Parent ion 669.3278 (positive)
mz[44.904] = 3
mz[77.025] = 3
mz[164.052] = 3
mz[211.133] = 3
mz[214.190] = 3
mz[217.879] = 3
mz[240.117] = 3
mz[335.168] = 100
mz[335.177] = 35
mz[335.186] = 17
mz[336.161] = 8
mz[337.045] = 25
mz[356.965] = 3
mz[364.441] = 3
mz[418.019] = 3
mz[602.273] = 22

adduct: [2M+H]+
neutral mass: 334.1605
formula: C17H20F2N4O
groups: amide; benzene ring; piperidine; aryl fluoride
smiles: Cn1cnnc1C1CCN(C(=O)CCc2ccc(F)c(F)c2)CC1
instrument: Bruker timsTOF Pro 2
collision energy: 20 eV
ccs: 231.6
